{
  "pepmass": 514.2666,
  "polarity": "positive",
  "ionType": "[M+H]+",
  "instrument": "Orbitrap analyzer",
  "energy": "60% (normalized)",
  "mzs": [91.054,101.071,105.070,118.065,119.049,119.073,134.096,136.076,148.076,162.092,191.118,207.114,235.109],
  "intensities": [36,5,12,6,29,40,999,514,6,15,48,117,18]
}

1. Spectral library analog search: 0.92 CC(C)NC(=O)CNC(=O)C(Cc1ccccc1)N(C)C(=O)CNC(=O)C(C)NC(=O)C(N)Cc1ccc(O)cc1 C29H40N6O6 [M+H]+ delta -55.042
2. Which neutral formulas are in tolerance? C26H35N5O6 (+1.1 ppm), C21H35F4N5O5 (+3.7 ppm), C18H37ClF5N7O2 (-4.7 ppm), C24H40ClF4N3S (+5.0 ppm); 97 CHNOPSFCl formulas within 5 ppm
3. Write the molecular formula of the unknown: C26H35N5O6
4. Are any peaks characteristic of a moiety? 136.076 = tyrosine immonium; 91.054 = benzyl/tropylium
5. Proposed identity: DAMGO
6. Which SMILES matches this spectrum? CC(NC(=O)C(N)Cc1ccc(O)cc1)C(=O)NCC(=O)N(C)C(Cc1ccccc1)C(=O)NCCO
